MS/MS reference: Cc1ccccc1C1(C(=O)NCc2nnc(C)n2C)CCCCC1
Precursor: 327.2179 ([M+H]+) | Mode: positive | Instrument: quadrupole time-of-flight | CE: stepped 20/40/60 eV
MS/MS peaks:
mzs = np.array([105.070, 327.219, 127.098, 98.072, 110.072, 173.133, 79.055, 77.039, 103.055, 81.071, 131.086])
intensities = np.array([1.00, 0.93, 0.50, 0.22, 0.19, 0.13, 0.05, 0.05, 0.04, 0.03, 0.02])
ann = ["C8H9+", "C19H27N4O+", "C5H11N4+", "C4H8N3+", "C5H8N3+", "C13H17+", "C6H7+", "C6H5+", "C8H7+", "C6H9+", "C10H11+"]
